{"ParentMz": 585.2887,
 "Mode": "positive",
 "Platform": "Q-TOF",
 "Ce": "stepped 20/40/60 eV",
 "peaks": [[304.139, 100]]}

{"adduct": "[2M+Na]+", "formula": "C12H19N5O3", "fragments": "304.139 C12H19N5NaO3+", "rdbe": "6"}
